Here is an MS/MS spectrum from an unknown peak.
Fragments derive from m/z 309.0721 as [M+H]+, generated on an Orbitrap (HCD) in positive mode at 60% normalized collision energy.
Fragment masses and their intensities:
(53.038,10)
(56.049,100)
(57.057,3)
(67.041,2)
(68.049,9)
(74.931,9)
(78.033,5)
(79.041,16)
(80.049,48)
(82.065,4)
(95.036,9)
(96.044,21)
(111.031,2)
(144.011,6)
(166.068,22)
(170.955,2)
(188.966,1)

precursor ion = C14H17N2O2S2+
formula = C14H16N2O2S2
groups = sulfonamide, pyridine, piperidine, thiophene
smiles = O=S(=O)(c1cccnc1)N1CCC(c2ccsc2)CC1
